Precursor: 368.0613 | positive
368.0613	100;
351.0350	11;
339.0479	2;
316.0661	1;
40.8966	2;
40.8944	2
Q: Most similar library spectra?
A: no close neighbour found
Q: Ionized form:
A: [M+H]+
Q: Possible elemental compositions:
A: C10H20Cl2FN3O4S (+1.3 ppm), C19H14ClN3OS (-1.6 ppm), C10H13F4NO9 (+3.8 ppm); 72 CHNOPSFCl formulas within 5 ppm
Q: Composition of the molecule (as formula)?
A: C19H14ClN3OS
Q: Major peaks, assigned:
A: 351.0350 C19H12ClN2OS+
Q: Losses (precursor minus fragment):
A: H3N (ammonia) to 351.0350
Q: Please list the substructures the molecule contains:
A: benzene ring; thiophene; pyrimidine; aryl chloride
Q: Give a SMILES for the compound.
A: n1c(Cc2ccccc2)n(N)c(=O)c2c(-c3ccc(Cl)cc3)csc12
Q: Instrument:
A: Orbitrap ID-X
Q: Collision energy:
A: NCE 20
